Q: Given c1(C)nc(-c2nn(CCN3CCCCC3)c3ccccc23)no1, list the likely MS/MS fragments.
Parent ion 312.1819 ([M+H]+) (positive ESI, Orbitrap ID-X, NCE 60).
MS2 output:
Abundant [> 30 %]: 112.112 [C7H14N+]
Less abundant [5–30 %]: 69.070 [C5H9+],84.080 [C5H10N+],56.049 [C3H6N+],55.054 [C4H7+]
Low abundance [≤ 5 %]: 44.049 [C2H6N+],58.065 [C3H8N+],110.096 [C7H12N+]
